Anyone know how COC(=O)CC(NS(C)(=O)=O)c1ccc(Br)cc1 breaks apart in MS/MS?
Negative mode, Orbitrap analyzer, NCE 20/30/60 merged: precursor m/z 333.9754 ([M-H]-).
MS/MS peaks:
41.003=53; 63.962=10; 73.029=100; 78.918=10; 78.985=32; 93.996=39; 333.975=20
